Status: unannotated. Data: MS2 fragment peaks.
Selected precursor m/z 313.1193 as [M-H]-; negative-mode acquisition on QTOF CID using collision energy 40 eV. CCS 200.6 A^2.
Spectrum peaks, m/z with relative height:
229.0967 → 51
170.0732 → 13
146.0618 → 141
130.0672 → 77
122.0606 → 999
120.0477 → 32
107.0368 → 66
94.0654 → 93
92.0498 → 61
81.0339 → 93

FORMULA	C17H18N2O4
SMILES	Cc1cc(C)c(C(=O)O)cc1NC(=O)c1oc(C2CC2)nc1C
